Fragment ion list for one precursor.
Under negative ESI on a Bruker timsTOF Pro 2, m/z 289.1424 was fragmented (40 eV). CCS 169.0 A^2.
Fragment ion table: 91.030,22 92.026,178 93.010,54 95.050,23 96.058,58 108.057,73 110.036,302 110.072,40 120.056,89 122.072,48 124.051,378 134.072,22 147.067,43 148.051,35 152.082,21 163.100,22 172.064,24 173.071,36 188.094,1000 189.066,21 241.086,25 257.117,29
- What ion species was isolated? [M-H]-
- Calc. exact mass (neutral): 290.1491
- Precursor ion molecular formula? C13H17N6O2-
- Label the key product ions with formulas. 124.051 C5H6N3O-; 122.072 C6H8N3-; 120.056 C6H6N3-; 110.036 C4H4N3O-; 108.057 C5H6N3-; 96.058 C4H6N3-; 93.010 C4HN2O-; 92.026 C4H2N3-
- Give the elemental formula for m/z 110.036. C4H4N3O-
- Going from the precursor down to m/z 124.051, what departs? C8H11N3O
- Formula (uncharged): C13H18N6O2
- RDB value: 8
- Anyone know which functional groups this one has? methoxy; pyrrolidine; pyrimidine
- What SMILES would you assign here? COc1ccnc(N2CC(OC)CC2c2nc(C)n[nH]2)n1
